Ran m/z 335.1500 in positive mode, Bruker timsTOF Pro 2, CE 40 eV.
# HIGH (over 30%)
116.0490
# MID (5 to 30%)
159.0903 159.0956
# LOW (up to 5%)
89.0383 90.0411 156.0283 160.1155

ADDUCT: [M+H]+
FORMULA: C19H18N4O2
FRAGMENTS: 159.0903 C10H11N2+, 116.0490 C8H6N+
SMILES: c1ccc(-c2noc(CN(C)Cc3ccc(C#N)cc3)n2)c(OC)c1
